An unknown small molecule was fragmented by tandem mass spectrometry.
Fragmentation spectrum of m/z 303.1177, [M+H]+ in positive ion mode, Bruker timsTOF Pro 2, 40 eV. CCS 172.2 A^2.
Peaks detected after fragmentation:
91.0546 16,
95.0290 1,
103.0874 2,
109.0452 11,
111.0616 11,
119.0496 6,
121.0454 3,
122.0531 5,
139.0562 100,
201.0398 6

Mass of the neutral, [M+H]+ basis: 303.1177 - 1.0073 = 302.1104 Da
49 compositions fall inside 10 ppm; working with C13H19FN2O3S (+1.3 ppm; RDBE 5).
The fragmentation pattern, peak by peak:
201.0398 C9H10FO2S+, loss of C4H10N2O
122.0531 C8H7F+, loss of C5H13N2O3S
109.0452 C7H6F+, loss of C6H14N2O3S; fluorobenzyl
91.0546 C7H7+, loss of C6H13FN2O3S; benzyl/tropylium
Give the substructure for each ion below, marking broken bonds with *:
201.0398 *C(C)c1ccc(S(C)(=O)=O)c(F)c1
122.0531 *c1ccc(C(*)C)cc1F
The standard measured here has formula C13H19FN2O3S and structure CCC(NC(C)c1ccc(S(C)(=O)=O)c(F)c1)C(N)=O.
